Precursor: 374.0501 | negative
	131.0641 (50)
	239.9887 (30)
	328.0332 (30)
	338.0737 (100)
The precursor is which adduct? [M+Cl]-. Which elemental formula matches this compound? C15H18ClN3O2S. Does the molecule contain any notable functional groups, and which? amide, lactam, thioether, benzene ring, aryl chloride. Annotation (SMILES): CCN=C1SC(C(=O)Nc2ccc(Cl)cc2)CC(=O)N1CC. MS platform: Orbitrap ID-X. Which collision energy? NCE 15%.
